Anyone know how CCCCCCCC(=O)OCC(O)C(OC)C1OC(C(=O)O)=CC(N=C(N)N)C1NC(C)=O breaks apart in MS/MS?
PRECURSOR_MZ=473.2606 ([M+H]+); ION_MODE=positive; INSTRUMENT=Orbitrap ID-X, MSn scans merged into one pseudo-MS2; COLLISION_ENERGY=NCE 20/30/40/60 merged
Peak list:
High (above 30% of base peak): 60.055 [CH6N3+], 80.049 [C5H6N+], 136.039 [C7H6NO2+]. Mid (5-30%): 57.070 [C4H9+], 78.046 [C6H6+], 139.039 [C7H7O3+], 151.039 [C8H7O3+], 179.034.
